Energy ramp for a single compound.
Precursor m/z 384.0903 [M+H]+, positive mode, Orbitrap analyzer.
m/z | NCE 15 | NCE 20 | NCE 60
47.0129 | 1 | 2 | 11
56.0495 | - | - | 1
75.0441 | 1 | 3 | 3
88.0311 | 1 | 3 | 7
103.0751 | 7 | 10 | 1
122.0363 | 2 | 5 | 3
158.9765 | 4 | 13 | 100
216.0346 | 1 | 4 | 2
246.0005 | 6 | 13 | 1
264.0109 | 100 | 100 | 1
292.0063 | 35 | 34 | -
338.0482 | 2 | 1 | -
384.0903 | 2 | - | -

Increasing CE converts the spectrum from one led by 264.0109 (C10H13Cl2NOP+) to one led by 158.9765 (C7H5Cl2+).
formula: C15H24Cl2NO4P
smiles: CCOC(OCC)P(=O)(O)CCCNCc1ccc(Cl)c(Cl)c1
